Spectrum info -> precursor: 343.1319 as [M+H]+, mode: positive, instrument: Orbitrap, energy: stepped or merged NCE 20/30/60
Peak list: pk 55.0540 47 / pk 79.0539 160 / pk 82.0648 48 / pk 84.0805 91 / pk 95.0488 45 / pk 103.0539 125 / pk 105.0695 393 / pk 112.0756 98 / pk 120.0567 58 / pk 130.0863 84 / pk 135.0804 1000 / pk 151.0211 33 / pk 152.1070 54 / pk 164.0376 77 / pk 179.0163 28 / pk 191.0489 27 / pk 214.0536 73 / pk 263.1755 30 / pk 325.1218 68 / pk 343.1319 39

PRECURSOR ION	C15H23N2O5S+
FORMULA	C15H22N2O5S
NAME	1-{[2-(3-methoxyphenyl)ethyl]sulfamoyl}piperidine-4-carboxylic acid
SMILES	COc1cccc(CCNS(=O)(=O)N2CCC(C(=O)O)CC2)c1
